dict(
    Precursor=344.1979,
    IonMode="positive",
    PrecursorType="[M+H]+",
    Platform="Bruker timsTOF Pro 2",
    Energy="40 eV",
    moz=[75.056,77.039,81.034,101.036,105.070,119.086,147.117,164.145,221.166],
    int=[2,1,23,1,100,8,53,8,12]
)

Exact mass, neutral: 343.1896. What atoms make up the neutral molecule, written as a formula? C19H25N3O3. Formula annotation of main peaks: 221.166 C13H21N2O+; 147.117 C11H15+; 81.034 C5H5O+. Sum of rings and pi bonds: 9. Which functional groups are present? amide, urea, benzene ring, furan. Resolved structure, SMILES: Cc1cccc(C(C)(C)CNC(=O)CNC(=O)NCc2ccco2)c1.
